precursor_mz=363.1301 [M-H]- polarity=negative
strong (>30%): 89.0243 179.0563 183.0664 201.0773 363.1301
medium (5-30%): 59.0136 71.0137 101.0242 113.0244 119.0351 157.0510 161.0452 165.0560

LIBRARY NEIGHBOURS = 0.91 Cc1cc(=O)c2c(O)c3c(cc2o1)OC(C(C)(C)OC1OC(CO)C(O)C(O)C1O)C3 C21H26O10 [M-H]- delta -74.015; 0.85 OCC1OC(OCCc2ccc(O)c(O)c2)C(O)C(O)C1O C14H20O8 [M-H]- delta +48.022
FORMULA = C15H24O10
FRAGMENTS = 201.0773 C9H13O5-, 183.0664 C9H11O4-, 89.0243 C3H5O3-
RDBE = 4
CLASS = Lipids and lipid-like molecules > Prenol lipids > Terpene glycosides
NP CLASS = Terpenoids; Monoterpenoids
NAME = Harpagide
SMILES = C12(O)C=COC(OC3OC(CO)C(O)C(O)C3O)C1C(C)(O)CC2O
INSTRUMENT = Orbitrap ID-X
COLLISION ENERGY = 20% (normalized)
